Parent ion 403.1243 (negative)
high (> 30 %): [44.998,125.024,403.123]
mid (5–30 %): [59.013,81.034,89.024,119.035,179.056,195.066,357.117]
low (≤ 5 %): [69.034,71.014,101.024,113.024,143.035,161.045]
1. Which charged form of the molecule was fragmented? [M+HCOO]-
2. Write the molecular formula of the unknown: C16H22O9
3. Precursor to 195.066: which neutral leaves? C7H12O7
4. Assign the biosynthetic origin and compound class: Terpenoids > Monoterpenoids > Secoiridoid monoterpenoids
5. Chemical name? Sweroside
6. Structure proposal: OC1C(OC2OC=C3C(=O)OCCC3C2C=C)OC(CO)C(O)C1O
7. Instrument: Orbitrap ID-X
8. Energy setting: stepped or merged NCE 15/20/60
